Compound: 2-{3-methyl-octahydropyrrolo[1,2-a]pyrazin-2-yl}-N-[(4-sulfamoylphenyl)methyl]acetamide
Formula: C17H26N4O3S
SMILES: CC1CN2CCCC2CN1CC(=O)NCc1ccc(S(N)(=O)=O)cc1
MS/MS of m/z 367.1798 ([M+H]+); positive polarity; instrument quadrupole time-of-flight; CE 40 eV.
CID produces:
peak  Ion m/z  Rel. Int.
1  84.0809  13
2  96.0810  62
3  110.0966  6
4  112.1127  5
5  122.0969  2
6  124.1124  23
7  125.1085  16
8  138.1151  13
9  140.1310  2
10  153.1392  100
11  367.1793  18
CCS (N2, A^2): 176.7
